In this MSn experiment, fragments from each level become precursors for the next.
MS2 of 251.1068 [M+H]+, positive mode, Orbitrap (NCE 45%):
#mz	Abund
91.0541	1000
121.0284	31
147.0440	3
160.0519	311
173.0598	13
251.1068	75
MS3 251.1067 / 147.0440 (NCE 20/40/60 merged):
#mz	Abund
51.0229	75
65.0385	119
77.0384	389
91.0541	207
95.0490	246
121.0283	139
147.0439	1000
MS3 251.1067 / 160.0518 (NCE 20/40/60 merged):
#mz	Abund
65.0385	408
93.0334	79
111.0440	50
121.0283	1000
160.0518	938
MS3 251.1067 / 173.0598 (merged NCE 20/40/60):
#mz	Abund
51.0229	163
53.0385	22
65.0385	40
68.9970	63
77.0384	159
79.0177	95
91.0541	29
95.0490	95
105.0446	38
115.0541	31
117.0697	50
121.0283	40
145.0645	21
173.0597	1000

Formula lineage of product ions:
C17H15O2+, minus C8H8 gives C9H7O2+
C17H15O2+, minus C7H7 gives C10H8O2+
C17H15O2+, minus C6H6 gives C11H9O2+
Formula	C17H14O2
Np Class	Polyketides > Chromanes
Smiles	O=c1cc(CCc2ccccc2)oc2ccccc12
Name	2-(2-Phenylethyl)chromone
